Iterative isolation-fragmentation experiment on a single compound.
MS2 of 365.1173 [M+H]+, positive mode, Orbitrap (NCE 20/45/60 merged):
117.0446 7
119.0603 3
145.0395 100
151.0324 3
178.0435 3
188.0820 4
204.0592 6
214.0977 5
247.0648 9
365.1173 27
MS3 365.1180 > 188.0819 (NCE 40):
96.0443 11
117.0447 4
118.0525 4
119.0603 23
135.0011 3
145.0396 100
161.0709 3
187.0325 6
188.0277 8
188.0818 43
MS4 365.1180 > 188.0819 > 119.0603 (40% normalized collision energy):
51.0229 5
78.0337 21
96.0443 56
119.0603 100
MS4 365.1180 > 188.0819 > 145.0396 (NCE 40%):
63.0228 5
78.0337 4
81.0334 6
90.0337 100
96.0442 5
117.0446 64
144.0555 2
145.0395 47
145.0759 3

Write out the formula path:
C18H17N6OS+ -(C8H7N3S)-> C10H10N3O+ -(C3H3NO)-> C7H7N2+
C18H17N6OS+ -(C8H7N3S)-> C10H10N3O+ -(C2H5N)-> C8H5N2O+
1. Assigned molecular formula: C18H16N6OS
2. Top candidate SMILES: O=C(c1cnc2ccccn12)N1CCN(c2ncnc3ccsc23)CC1
3. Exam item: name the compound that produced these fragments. 1-{imidazo[1,2-a]pyridine-3-carbonyl}-4-{thieno[3,2-d]pyrimidin-4-yl}piperazine
